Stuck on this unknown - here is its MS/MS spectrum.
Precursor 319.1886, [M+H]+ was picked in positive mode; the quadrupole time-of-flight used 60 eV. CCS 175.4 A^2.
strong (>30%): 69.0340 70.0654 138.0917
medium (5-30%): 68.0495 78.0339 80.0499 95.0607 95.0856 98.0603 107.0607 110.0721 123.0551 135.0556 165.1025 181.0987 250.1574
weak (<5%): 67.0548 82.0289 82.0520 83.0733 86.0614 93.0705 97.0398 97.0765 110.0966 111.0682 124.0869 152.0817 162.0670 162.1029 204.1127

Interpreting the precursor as [M+H]+ gives M = 319.1886 - 1.0073, i.e. 318.1813 Da.
For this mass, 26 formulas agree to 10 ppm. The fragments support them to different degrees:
C12H23FN6O3 -0.8 ppm, 97%
C13H27N4O3P -2.4 ppm, 97%
C15H22N6O2 +2.8 ppm, 100%
C10H20F2N10 -8.6 ppm, 98%
Same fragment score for C15H22N6O2 and C10H20F2N10; reported formula C15H22N6O2 (error +2.8 ppm, RDBE 8).
Explaining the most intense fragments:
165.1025 C9H13N2O+, loss of C6H10N4O
138.0917 C8H12NO+, loss of C7H11N5O
95.0607 C5H7N2+, loss of C10H16N4O2
70.0654 C4H8N+, loss of C11H15N5O2; pyrrolinium (proline/pyrrolidine immonium)
69.0340 C4H5O+, loss of C11H18N6O
The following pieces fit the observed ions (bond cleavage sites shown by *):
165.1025 *CCCC(*)c1noc(C(C)C)n1
138.0917 *CCCC(=O)N1CCCC1*
70.0654 *C1CCCN1*
69.0340 *CCCC(*)=O
Assigned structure CC(C)c1nc(C2CCCN2C(=O)CCCn2cncn2)no1; molecular formula C15H22N6O2.
